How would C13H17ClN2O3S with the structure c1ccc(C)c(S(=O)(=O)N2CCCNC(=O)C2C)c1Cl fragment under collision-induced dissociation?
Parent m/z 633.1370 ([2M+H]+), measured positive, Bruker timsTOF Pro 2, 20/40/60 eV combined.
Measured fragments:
- strong: 246.036 [C10H13ClNO2S+], 317.072 [C13H18ClN2O3S+]
- medium: 125.016 [C7H6Cl+], 188.977 [C7H6ClO2S+]
